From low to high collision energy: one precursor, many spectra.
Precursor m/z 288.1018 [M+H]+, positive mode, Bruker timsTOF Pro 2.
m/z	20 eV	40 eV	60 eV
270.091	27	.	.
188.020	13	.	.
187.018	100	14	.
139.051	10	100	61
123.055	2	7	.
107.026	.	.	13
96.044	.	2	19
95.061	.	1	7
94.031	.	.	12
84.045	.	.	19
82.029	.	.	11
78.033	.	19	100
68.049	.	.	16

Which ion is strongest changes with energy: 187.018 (C6H7N2O3S+) at the low end, 78.033 (C5H4N+) at the high end.
Q: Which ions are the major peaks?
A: 270.091 C11H16N3O3S+, 187.018 C6H7N2O3S+, 94.031 C2H8NOS+, 84.045 C4H6NO+, 82.029 C4H4NO+, 78.033 C5H4N+, 68.049 C4H6N+
Q: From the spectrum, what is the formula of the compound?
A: C11H17N3O4S
Q: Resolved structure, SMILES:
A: Cn1cc(S(=O)(=O)N2CCC(C)(O)C2)cc1C(N)=O
